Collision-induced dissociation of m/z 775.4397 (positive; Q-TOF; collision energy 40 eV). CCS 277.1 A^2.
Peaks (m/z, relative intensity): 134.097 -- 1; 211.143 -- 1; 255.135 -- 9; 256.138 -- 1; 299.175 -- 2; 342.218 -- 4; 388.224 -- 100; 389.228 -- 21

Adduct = [2M+H]+
Neutral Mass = 387.2158
Formula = C21H29N3O4
Groups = carboxylic acid, amide, lactam, tertiary amine, benzene ring, piperidine
Smiles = Cc1cccc(N2CC(C(=O)N3CCC(N(C)CC(=O)O)CC3)CC2=O)c1C
